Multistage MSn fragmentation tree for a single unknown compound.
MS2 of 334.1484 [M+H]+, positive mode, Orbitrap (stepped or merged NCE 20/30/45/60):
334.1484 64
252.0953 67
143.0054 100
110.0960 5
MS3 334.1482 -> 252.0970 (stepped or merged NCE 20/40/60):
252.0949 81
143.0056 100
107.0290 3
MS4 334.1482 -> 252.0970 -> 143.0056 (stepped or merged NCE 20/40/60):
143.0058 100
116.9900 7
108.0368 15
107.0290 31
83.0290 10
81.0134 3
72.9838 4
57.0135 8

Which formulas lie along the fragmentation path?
C18H22ClFN3+ -(C4H6N2)-> C14H16ClFN+ -(C7H11N)-> C7H5ClF+
{"formula": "C18H21ClFN3", "smiles": "C12CCC(CC(n3cc(C)cn3)C1)N2Cc1c(F)cccc1Cl"}
